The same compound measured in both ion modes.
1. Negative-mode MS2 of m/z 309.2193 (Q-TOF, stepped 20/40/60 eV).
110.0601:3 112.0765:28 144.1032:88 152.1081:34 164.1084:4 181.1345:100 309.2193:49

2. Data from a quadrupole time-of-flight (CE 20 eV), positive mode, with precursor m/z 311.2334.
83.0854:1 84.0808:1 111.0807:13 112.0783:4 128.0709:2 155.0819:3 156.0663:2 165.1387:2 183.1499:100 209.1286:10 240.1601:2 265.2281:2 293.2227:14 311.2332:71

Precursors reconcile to 310.2266 from 309.2193 as [M-H]-; 310.2261 from 311.2334 as [M+H]+.
What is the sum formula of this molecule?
C17H30N2O3
Major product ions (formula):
from the [M-H]- precursor, 181.1345 C10H17N2O-; 164.1084 C10H14NO-; 152.1081 C9H14NO-; 144.1032 C7H14NO2-; 112.0765 C6H10NO-
Which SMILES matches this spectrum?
CCC(C)(C)C(O)C(=O)N1CCCC(C(=O)NCC2CC2)C1
